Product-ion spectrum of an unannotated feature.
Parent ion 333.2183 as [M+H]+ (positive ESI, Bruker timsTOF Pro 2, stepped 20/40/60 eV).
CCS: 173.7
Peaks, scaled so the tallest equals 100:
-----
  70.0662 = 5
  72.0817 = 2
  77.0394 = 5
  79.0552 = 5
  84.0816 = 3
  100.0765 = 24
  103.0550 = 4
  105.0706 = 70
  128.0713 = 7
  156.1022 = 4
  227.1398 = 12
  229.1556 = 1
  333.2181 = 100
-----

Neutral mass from [M+H]+: 333.2183 - 1.0073 = 332.2110 Da.
Formula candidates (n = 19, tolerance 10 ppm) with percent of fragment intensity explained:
C19H28N2O3 +3.1 ppm, 100%
C13H29N6O2P +6.2 ppm, 97%
C12H25FN8O2 +7.7 ppm, 97%
Coverage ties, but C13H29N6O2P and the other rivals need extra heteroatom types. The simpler C19H28N2O3 is right (+3.1 ppm; RDBE 7).
Product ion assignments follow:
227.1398 C11H19N2O3+, loss of C8H10
156.1022 C8H14NO2+, loss of C11H15NO
128.0713 C6H10NO2+, loss of C13H19NO
105.0706 C8H9+, loss of C11H20N2O3
103.0550 C8H7+, loss of C11H22N2O3
100.0765 C5H10NO+, loss of C14H19NO2; methylene-morpholinium
79.0552 C6H7+, loss of C13H22N2O3
77.0394 C6H5+, loss of C13H24N2O3; phenyl
70.0662 C4H8N+, loss of C15H21NO3
Fragment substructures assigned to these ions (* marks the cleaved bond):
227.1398 *OC1CCN(C(=O)C2CN(C)CCO2)CC1
128.0713 *C(=O)C1CN(C)CCO1
105.0706 *Cc1ccccc1C
103.0550 *Cc1ccccc1C
Compound: 4-methyl-2-{4-[(2-methylphenyl)methoxy]piperidine-1-carbonyl}morpholine. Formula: C19H28N2O3. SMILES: Cc1ccccc1COC1CCN(C(=O)C2CN(C)CCO2)CC1.
